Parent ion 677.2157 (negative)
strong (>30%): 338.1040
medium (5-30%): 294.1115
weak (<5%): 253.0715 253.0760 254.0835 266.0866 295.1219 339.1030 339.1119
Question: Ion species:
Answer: [2M-H]-
Question: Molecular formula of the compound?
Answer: C19H17NO5
Question: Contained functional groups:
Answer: carboxylic acid; amide; benzene ring
Question: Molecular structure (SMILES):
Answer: O=C(O)c1ccc2c(c1)CCN2C(=O)c1ccc2c(c1)OCCCO2
Question: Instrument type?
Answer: Bruker timsTOF Pro 2
Question: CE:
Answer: 40 eV
Question: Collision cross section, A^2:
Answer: 253.2
